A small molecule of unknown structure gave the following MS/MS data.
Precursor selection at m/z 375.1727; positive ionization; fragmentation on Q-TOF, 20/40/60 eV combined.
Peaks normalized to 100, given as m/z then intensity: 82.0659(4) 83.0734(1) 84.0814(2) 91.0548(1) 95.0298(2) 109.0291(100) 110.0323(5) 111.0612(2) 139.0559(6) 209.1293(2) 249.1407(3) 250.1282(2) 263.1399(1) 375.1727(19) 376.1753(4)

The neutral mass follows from [M+H]+ as 375.1727 - 1.0073 = 374.1654 Da.
Got 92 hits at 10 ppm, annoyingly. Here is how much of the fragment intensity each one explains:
C17H24F2N2O5 +0.3 ppm, 97%
C13H23FN8O2S +1.5 ppm, 97%
C12H22N8O6 -2.2 ppm, 94%
C14H25F3N2O6 -2.8 ppm, 93%
C20H23FN2O4 +3.3 ppm, 97%
The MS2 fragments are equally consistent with C20H23FN2O4 and with C17H24F2N2O5; C20H23FN2O4 is the formula (+3.3 ppm, RDBE 10).
Consistent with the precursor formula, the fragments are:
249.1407 C14H18FN2O+, loss of C6H6O3
139.0559 C8H8FO+, loss of C12H16N2O3
82.0659 C5H8N+, loss of C15H16FNO4
Substructures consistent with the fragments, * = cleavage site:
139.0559 *C(C)Oc1cccc(F)c1
82.0659 *C1CCN(*)CC1
Final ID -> Cc1occc1C(=O)NC1CCN(C(=O)C(C)Oc2cccc(F)c2)CC1 | C20H23FN2O4
